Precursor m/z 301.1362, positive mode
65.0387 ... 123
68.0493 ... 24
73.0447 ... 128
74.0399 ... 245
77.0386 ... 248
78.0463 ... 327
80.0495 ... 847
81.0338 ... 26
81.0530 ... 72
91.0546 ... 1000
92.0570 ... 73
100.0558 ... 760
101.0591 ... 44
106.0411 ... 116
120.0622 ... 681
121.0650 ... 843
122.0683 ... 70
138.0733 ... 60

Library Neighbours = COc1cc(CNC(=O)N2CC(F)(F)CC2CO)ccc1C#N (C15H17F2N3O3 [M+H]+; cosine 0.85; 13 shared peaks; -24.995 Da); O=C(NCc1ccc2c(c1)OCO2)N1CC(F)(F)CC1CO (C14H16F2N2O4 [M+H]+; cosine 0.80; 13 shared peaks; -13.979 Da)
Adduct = [M+H]+
Formula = C14H18F2N2O3
Diagnostic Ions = 91.0546 = benzyl/tropylium, 77.0386 = phenyl
Smiles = COc1cccc(CNC(=O)N2CC(F)(F)CC2CO)c1
Instrument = Bruker timsTOF Pro 2
Collision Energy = 60 eV
Ccs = 170.2
